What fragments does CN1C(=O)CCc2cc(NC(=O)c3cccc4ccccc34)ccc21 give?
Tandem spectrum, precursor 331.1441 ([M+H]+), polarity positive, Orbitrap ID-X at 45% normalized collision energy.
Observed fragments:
+++ (above 30% of base peak): 155.049
++ (5-30%): 331.144, 175.086, 129.069
+ (below 5%): 145.064, 82.028, 72.044, 132.068
